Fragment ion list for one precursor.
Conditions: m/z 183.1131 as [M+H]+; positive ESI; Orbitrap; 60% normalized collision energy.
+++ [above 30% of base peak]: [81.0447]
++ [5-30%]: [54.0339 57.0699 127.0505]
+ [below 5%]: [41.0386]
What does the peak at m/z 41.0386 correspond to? C3H5+
State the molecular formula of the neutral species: C9H14N2O2
Calc. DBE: 4
Present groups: carboxylic acid; pyrazole
Structure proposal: CC(C)(C)n1cc(CC(=O)O)cn1
